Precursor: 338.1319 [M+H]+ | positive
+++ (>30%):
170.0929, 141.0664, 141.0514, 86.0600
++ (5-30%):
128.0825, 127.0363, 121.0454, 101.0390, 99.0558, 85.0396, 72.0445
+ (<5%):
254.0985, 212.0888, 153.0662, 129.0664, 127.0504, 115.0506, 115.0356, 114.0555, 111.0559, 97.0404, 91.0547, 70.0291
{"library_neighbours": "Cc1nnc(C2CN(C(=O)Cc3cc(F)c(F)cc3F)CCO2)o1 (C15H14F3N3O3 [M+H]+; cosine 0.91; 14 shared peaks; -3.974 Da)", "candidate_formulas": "C9H17F2N9OS (+0.4 ppm), C11H23N5O3S2 (+1.2 ppm), C16H17F2N3O3 (+2.4 ppm); 59 CHNOPSFCl formulas within 10 ppm", "formula": "C16H17F2N3O3", "fragments": "170.0929 C7H12N3O2+, 141.0664 C6H9N2O2+, 141.0514 C8H7F2+, 86.0600 C4H8NO+, 85.0396 C3H5N2O+", "smiles": "Cc1nnc(C2CN(C(=O)CCc3cccc(F)c3F)CCO2)o1", "instrument": "Bruker timsTOF Pro 2", "collision_energy": "40 eV", "ccs": "162.9"}
